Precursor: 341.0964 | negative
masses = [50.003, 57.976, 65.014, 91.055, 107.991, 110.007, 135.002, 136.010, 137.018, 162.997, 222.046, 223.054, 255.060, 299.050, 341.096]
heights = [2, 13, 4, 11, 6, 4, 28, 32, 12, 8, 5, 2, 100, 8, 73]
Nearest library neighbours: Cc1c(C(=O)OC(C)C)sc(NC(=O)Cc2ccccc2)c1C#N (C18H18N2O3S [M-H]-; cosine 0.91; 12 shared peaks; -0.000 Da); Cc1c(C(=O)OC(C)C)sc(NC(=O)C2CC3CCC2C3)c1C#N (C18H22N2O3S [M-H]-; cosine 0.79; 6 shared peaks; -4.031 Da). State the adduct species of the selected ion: [M-H]-. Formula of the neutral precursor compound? C18H18N2O3S. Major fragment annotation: 137.018 C6H5N2S-, 136.010 C6H4N2S-, 135.002 C6H3N2S-. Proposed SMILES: c1cc(C2NC(=O)N(C)C(C)=C2C(=O)OCc2ccccc2)cs1. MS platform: Orbitrap ID-X, MSn scans merged into one pseudo-MS2. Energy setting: stepped or merged NCE 20/40/45/60.
